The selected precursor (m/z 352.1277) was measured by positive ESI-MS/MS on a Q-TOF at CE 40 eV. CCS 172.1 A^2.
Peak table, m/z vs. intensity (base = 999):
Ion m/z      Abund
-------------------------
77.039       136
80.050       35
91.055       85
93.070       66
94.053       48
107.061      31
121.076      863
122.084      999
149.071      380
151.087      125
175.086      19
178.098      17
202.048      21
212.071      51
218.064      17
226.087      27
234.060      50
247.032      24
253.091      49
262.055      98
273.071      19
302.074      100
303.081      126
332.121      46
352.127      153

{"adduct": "[M+H]+", "neutral_mass": "351.1195", "precursor_ion": "C17H17F3N3O2+", "fragments": "303.081 C15H11F2N3O2+, 302.074 C15H10F2N3O2+, 151.087 C8H11N2O+, 149.071 C8H9N2O+, 122.084 C7H10N2+, 121.076 C7H9N2+, 94.053 C5H6N2+, 93.070 C7H9+", "formula": "C17H16F3N3O2", "rdbe": "10", "groups": "amide, benzene ring, trifluoromethyl", "smiles": "CCc1nnc(C)cc1C(=O)N1CCOc2ccc(C(F)(F)F)cc21"}
